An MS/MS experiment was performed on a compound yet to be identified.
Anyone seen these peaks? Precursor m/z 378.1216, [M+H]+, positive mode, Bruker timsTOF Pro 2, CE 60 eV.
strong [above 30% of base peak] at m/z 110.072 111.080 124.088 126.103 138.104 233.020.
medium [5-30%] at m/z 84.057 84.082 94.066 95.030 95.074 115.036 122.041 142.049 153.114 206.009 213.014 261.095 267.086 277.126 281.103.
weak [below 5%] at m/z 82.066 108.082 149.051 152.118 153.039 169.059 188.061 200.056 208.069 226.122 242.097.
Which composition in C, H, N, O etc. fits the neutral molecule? C14H18F3N5O2S
Structure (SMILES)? CC(C)c1nnc(CNc2ccc(S(N)(=O)=O)cc2C(F)(F)F)n1C
